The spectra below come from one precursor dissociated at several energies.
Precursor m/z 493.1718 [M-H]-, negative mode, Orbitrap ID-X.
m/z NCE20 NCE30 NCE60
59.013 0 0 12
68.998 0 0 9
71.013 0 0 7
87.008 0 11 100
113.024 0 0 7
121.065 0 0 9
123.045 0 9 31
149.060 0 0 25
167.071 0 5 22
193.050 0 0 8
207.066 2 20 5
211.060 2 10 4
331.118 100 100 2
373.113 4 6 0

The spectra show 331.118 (C18H19O6-) as the strongest signal at low energy, with 87.008 (C3H3O3-) taking its place at high energy.
Key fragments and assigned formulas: 331.118 C18H19O6-, 207.066 C11H11O4-, 167.071 C9H11O3-, 149.060 C9H9O2-, 123.045 C7H7O2-, 87.008 C3H3O3-, 59.013 C2H3O2-. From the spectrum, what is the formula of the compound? C24H30O11. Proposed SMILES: CC1C(=O)CC2C(C(=O)OCCc3ccc(O)cc3)=COC(OC3OC(CO)C(O)C(O)C3O)C12. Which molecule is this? Syringopicroside.
